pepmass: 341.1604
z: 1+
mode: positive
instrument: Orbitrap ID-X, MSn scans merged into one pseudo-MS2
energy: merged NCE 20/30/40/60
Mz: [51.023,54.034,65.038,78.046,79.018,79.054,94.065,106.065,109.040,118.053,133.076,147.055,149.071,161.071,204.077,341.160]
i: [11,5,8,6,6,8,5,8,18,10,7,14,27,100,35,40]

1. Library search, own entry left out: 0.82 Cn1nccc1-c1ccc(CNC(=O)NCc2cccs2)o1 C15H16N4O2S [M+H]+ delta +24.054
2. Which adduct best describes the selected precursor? [M+H]+
3. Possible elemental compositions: C18H28O2S2 (+0.2 ppm), C16H22F2N4S (-0.6 ppm), C18H20N4O3 (-1.2 ppm); 26 CHNOPSFCl formulas within 5 ppm
4. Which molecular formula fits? C18H20N4O3
5. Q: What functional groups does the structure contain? urea, benzene ring, furan, pyrazole
6. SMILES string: CCOc1ccccc1NC(=O)NCc1ccc(-c2ccnn2C)o1
